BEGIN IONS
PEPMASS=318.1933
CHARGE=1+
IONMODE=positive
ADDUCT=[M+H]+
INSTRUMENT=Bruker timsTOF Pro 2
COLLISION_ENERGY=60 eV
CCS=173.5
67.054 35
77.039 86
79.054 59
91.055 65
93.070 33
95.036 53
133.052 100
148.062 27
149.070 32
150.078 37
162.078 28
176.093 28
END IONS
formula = C16H23N5O2
smiles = COCc1cc(N2CCCC3(CCCOC3)C2)n2ncnc2n1
